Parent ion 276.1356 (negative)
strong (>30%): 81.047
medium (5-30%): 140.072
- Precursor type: [M-H]-
- Uncharged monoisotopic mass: 277.1426
- Composition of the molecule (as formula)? C14H19N3O3
- Report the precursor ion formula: C14H18N3O3-
- For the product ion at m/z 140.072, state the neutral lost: C7H8N2O
- What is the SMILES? Cc1cnn(CCC(=O)NC2CC(C(=O)O)C3CC23)c1
- Instrument: Bruker timsTOF Pro 2
- Which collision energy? 60 eV
- Collision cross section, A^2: 165.0
